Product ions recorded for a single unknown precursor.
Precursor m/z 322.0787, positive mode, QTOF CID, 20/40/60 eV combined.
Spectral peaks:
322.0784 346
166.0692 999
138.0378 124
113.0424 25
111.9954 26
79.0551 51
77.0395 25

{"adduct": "[M+H]+", "formula": "C15H16ClN3OS", "name": "5-chloro-N-[2-(4,5,6,7-tetrahydro-1,3-benzothiazol-2-yl)ethyl]pyridine-2-carboxamide", "smiles": "O=C(NCCc1nc2c(s1)CCCC2)c1ccc(Cl)cn1"}
